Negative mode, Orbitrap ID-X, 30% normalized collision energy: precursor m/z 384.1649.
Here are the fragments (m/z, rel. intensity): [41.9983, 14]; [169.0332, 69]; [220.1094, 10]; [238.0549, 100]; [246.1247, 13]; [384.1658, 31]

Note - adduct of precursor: [M-H]-
What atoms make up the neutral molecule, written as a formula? C22H27NO3S
Proposed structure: CCS(=O)(=O)c1ccc(C(C)NC(=O)C2(c3cccc(C)c3)CCC2)cc1
